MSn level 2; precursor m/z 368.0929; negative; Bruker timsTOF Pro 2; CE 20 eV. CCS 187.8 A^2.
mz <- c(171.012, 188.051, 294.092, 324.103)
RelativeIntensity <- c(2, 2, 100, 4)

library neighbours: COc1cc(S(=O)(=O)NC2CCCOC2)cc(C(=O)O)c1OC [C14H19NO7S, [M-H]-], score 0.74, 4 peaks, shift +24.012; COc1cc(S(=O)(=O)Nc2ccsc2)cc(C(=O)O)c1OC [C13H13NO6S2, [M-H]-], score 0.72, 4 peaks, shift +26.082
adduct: [M-H]-
formula: C15H19N3O6S
precursor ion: C15H18N3O6S-
fragments: 324.103 C14H18N3O4S-; 294.092 C13H16N3O3S-
groups: carboxylic acid; methoxy; sulfonamide; benzene ring; pyrazole
smiles: COc1cc(S(=O)(=O)NCc2cc(C)nn2C)cc(C(=O)O)c1OC
